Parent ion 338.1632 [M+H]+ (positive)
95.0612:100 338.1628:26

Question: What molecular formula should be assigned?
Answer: C15H20FN5O3
Question: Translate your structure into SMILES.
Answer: c1(OC)cc(C(=O)NCC2CC(F)CN2Cc2ccnn2C)on1
Question: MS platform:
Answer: Bruker timsTOF Pro 2
Question: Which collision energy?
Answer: 20/40/60 eV combined
Question: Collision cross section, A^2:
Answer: 176.7
